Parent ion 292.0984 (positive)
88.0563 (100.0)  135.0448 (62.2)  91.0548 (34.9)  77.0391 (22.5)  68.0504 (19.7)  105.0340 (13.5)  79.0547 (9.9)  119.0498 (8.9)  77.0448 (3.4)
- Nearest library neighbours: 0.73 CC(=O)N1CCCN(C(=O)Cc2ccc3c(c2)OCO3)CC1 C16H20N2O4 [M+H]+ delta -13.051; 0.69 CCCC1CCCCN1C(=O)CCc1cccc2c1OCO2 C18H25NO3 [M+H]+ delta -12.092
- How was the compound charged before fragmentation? [M+H-NH3]+
- Which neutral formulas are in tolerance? C7H19ClF2N6O3 (+0.5 ppm), C15H17FN2O4 (+1.4 ppm), C8H14F2N8O3 (+6.4 ppm), C15H20ClF3O (+7.1 ppm), C6H16F4N8S (+7.1 ppm); 43 CHNOPSFCl formulas within 10 ppm
- Which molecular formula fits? C15H17FN2O4
- Molecular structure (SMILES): NC(=O)C1CC(F)CN1C(=O)CCc1cccc2c1OCO2
- Which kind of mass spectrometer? Bruker timsTOF Pro 2
- Which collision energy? 60 eV
- Collision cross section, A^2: 164.6
